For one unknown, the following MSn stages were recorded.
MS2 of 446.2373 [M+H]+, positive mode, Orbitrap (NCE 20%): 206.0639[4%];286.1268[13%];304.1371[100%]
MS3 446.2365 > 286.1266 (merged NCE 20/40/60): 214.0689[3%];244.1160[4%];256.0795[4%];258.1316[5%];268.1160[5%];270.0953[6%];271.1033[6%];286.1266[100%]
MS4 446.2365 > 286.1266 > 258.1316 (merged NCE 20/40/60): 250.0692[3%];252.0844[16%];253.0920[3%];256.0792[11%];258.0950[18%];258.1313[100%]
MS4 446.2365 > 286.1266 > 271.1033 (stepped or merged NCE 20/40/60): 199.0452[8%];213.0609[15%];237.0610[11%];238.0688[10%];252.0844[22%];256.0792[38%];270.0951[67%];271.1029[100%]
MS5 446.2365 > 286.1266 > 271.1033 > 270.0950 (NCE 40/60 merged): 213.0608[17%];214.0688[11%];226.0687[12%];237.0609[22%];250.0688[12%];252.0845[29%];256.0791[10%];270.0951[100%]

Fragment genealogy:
C25H36NO4S+ -(C8H16O3)-> C17H20NOS+ -(CO)-> C16H20NS+
C25H36NO4S+ -(C8H16O3)-> C17H20NOS+ -(CH3)-> C16H17NOS+ -(H)-> C16H16NOS+
formula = C25H35NO4S
smiles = CC1CCC(C(=O)N(c2cc(C#CC(C)(C)C)sc2C(=O)O)C2CCC(O)CC2)CC1
name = Lomibuvir
